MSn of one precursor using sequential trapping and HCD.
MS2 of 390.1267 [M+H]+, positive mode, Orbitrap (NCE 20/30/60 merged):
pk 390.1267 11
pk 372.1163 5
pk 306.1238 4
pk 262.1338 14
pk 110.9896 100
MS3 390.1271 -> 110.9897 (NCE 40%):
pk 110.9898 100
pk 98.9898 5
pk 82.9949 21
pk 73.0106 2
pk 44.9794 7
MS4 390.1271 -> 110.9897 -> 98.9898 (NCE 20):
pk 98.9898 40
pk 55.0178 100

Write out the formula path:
C22H20N3O2S+ -(C17H17N3O)-> C5H3OS+ -(C)-> C4H3OS+
Chemical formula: C22H19N3O2S
SMILES: c12ccccc1[nH]c(=O)c(-c1cc(C(C)C)ccc1NC(=O)c1cccs1)n2
